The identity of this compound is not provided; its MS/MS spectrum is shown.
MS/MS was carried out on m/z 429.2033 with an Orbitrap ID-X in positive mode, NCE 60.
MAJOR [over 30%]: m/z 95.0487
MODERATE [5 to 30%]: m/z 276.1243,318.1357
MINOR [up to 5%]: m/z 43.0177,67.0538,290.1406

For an [M+H]+ ion, the uncharged species has mass 429.2033 - 1.0073 = 428.1960 Da.
Even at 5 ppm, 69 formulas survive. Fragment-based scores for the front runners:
C24H24N6O2 -0.1 ppm, 100%
C20H29FN2O7 +0.3 ppm, 100%
C17H30F2N2O8 -2.3 ppm, 100%
C21H25FN6O3 -2.8 ppm, 100%
Candidate C24H24N6O2 preferred (-0.1 ppm, RDBE 16); candidates such as C20H29FN2O7 achieve the same coverage only with more heteroatom kinds.
Peak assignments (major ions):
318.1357 C18H16N5O+, loss of C6H9NO
276.1243 C16H14N5+, loss of C8H11NO2
95.0487 C6H7O+, loss of C18H18N6O
Pieces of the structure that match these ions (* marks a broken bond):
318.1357 *C(=O)CCc1nnc2c3cc(-c4ccc(C)c(C)c4)nn3ccn12
276.1243 *Cc1nnc2c3cc(-c4ccc(C)c(C)c4)nn3ccn12
95.0487 *Cc1ccc(C)o1
The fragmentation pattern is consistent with Cc1ccc(CNC(=O)CCc2nnc3c4cc(-c5ccc(C)c(C)c5)nn4ccn23)o1, formula C24H24N6O2.
